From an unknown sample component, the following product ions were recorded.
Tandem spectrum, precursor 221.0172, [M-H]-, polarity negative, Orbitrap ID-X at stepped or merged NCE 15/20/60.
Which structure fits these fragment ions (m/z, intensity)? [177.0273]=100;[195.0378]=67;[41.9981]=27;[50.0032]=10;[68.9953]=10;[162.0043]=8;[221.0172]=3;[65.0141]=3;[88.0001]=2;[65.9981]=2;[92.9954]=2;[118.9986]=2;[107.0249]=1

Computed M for [M-H]-: 221.0172 + 1.0073 = 222.0245
At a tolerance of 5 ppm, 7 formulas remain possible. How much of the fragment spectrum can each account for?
C5H10N4O2S2 -0.2 ppm, 66%
C11H8FO2P -0.5 ppm, 43%
C7H5F3N2O3 -3.4 ppm, 71%
m/z 68.9953 is explained by C7H5F3N2O3 as CF3-; no subformula of C5H10N4O2S2 matches it.
Result: C7H5F3N2O3 explains the most MS/MS signal at -3.4 ppm, RDBE 5.
Taking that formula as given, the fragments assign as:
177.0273 C6H4F3N2O-, loss of carbon dioxide (CO2)
162.0043 C5HF3N2O-, loss of C2H3O2
68.9953 CF3-, loss of C6H4N2O3
This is 2-METHOXY-4-(TRIFLUOROMETHYL)PYRIMIDINE-5-CARBOXYLIC ACID (C7H5F3N2O3): COc1ncc(C(=O)O)c(C(F)(F)F)n1
